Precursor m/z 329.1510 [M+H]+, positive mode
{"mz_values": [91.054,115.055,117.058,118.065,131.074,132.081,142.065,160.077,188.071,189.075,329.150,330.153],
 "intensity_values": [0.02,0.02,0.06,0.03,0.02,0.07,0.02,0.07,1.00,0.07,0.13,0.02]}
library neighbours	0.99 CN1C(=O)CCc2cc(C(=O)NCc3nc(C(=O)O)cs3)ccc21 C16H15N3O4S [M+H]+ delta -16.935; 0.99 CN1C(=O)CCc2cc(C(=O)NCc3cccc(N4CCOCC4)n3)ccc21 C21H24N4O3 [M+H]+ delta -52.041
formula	C18H20N2O4
smiles	CN1C(=O)CCc2cc(C(=O)N3C4CCC3C(C(=O)O)C4)ccc21
instrument	Bruker timsTOF Pro 2
collision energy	20/40/60 eV combined
